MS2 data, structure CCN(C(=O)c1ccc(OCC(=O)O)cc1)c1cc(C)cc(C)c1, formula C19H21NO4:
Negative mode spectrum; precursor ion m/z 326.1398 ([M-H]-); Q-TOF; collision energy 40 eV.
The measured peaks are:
{"peaks": [[92.027, 10], [120.022, 14], [120.082, 9], [121.029, 15], [121.065, 5], [146.098, 16], [148.113, 100], [238.088, 11], [268.136, 65]]}
Ion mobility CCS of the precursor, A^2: 182.6
